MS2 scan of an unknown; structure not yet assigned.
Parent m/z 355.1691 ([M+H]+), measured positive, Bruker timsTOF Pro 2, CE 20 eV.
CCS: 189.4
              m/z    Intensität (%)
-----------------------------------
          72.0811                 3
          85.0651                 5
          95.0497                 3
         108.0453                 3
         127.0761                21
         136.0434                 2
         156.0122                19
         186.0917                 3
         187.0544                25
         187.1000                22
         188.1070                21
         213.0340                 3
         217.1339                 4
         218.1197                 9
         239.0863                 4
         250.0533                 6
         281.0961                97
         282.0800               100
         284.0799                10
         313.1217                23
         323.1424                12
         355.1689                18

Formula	C17H26N2O4S
Smiles	COC1(CC(=O)Nc2ccc(S(=O)(=O)N(C)C(C)C)cc2)CCC1
